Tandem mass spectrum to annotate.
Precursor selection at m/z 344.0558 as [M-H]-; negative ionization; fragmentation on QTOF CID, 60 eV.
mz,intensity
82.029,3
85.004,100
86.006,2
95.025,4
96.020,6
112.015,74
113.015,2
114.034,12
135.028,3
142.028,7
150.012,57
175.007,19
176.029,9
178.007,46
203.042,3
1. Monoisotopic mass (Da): 345.0629
2. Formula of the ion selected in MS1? C15H11ClN5O3-
3. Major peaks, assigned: 175.007 C9H4ClN2-, 150.012 C8H5ClN-, 112.015 C3H2N3O2-
4. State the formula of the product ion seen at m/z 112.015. C3H2N3O2-
5. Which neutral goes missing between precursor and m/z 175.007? C6H7N3O3
6. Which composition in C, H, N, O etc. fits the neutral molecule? C15H12ClN5O3
7. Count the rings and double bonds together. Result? 12
8. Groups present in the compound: amide; nitro; benzene ring; indole; pyrazole; aryl chloride
9. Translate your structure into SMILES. O=C(c1n[nH]cc1[N+](=O)[O-])N1CCn2c(cc3cc(Cl)ccc32)C1
